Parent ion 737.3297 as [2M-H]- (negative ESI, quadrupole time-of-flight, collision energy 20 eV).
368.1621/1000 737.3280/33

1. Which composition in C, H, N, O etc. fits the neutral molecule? C20H23N3O4
